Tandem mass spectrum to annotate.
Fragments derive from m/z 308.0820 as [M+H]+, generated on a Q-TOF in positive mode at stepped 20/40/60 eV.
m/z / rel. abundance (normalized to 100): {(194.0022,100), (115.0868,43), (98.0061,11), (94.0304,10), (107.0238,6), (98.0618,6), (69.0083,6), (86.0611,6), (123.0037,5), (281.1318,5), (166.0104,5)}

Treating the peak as [M+H]+ leaves a neutral of 308.0820 - 1.0073 = 307.0747 Da.
Accurate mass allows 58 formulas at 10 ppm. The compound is C12H13N5O3S (+2.6 ppm, 9 rings plus double bonds).
Explained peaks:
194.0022 C7H4N3O2S+, loss of C5H10N2O
115.0868 C5H11N2O+, loss of C7H3N3O2S
107.0238 C5H3N2O+, loss of C7H11N3O2S
98.0618 C5H8NO+, loss of C7H6N4O2S
94.0304 C5H4NO+, loss of C7H10N4O2S
86.0611 C4H8NO+, loss of C8H6N4O2S
69.0083 C2HN2O+, loss of C10H13N3O2S
Assign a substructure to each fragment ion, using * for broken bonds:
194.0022 *C(=O)Nc1nnc(-c2ccco2)s1
115.0868 *N1CCC(C(N)=O)C1
The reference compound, NC(=O)C1CCN(C(=O)Nc2nnc(-c3ccco3)s2)C1, has the formula C12H13N5O3S.
